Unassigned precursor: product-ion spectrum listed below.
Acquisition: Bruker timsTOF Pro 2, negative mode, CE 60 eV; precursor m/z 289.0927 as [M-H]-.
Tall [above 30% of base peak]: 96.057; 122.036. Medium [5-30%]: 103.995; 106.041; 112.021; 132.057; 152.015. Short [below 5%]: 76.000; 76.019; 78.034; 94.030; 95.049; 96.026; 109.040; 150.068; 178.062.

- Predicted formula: C11H13F3N4O2
- Predicted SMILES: Cc1cc(NC(=O)C2CC(=O)N(CC(F)(F)F)C2)[nH]n1
- Name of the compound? N-(3-methyl-1H-pyrazol-5-yl)-5-oxo-1-(2,2,2-trifluoroethyl)pyrrolidine-3-carboxamide
